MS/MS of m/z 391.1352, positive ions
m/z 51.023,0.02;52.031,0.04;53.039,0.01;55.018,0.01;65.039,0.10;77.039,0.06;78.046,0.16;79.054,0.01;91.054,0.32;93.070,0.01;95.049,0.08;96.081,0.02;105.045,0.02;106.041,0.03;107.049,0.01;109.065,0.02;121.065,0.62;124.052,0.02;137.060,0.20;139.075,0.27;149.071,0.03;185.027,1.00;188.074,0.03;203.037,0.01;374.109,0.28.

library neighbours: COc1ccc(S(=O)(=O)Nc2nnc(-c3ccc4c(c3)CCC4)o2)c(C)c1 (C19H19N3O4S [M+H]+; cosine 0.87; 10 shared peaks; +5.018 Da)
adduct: [M+NH4]+
candidate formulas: C15H10F3N9 (+0.7 ppm), C16H23NO5S2 (-1.0 ppm), C9H20F5N5OS2 (-4.2 ppm); 59 CHNOPSFCl formulas within 5 ppm
formula: C16H23NO5S2
fragments: 374.109 C16H24NO5S2+, 185.027 C8H9O3S+, 121.065 C8H9O+, 91.054 C7H7+, 78.046 C6H6+, 77.039 C6H5+, 65.039 C5H5+, 52.031 C4H4+
diagnostic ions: 77.039 = phenyl
smiles: COc1ccc(S(=O)(=O)N2CCCC3(CCS(=O)(=O)C3)C2)c(C)c1
instrument: Orbitrap ID-X, MSn scans merged into one pseudo-MS2
collision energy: merged NCE 15/20/40/60
